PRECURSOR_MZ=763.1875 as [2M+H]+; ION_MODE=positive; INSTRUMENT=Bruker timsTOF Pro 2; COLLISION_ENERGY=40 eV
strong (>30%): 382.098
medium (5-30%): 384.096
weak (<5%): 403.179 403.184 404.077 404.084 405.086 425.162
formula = C18H15N5O3S
precursor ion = C36H31N10O6S2+
